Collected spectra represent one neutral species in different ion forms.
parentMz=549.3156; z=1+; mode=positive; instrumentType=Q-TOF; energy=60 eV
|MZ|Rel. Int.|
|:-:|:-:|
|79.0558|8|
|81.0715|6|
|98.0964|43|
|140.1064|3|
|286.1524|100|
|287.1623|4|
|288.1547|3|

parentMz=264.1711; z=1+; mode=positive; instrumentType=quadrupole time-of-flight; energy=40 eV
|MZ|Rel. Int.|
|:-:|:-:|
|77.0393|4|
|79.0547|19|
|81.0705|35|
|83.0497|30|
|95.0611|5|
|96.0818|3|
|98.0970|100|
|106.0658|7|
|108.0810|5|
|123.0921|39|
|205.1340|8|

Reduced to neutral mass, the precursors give 263.1632 from 549.3156 as [2M+Na]+; 263.1638 from 264.1711 as [M+H]+.
What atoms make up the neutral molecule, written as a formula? C14H21N3O2
Major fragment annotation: from the [2M+Na]+ precursor, 286.1524 C14H21N3NaO2+; 140.1064 C8H14NO+; 98.0964 C6H12N+; 81.0715 C6H9+; 79.0558 C6H7+
Chemical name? N-{1-[5-(2-methylcyclopropyl)-1,2,4-oxadiazol-3-yl]cyclohexyl}acetamide
SMILES: CC(=O)NC1(c2noc(C3CC3C)n2)CCCCC1
